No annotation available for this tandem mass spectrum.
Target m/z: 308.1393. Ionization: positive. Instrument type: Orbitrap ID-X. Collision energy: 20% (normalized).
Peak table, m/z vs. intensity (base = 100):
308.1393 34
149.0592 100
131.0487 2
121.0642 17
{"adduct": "[M+H]+", "formula": "C18H17N3O2", "smiles": "c1(NC(=O)c2ccccc2OCC)ccc(-c2ccn[nH]2)cc1", "name": "2-ethoxy-N-[4-(1H-pyrazol-3-yl)phenyl]benzamide"}
